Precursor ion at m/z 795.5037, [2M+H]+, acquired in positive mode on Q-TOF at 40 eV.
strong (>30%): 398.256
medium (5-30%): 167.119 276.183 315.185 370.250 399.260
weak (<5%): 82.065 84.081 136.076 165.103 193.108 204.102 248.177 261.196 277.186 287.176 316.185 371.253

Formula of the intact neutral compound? C22H31N5O2
Annotated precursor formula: C44H63N10O4+
Product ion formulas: 398.256 C22H32N5O2+; 276.183 C14H22N5O+; 84.081 C5H10N+
Characteristic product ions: 84.081 = tetrahydropyridinium (piperidine type)
Substructures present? amide; secondary amine; benzene ring; piperidine
Canonical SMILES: Cc1cccc(C)c1OC1CCN(C(=O)c2nnn(C3CCNCC3)c2C)CC1
